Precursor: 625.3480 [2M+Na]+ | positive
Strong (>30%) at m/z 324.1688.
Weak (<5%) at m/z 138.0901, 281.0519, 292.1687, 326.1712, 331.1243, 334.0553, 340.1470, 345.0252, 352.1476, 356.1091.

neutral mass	301.1790
formula	C17H23N3O2
smiles	NC(=O)C1CCN(C(=O)CN2CCc3ccccc3C2)CC1
name	1-[2-(1,2,3,4-tetrahydroisoquinolin-2-yl)acetyl]piperidine-4-carboxamide
instrument	Bruker timsTOF Pro 2
collision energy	40 eV
ccs	240.6
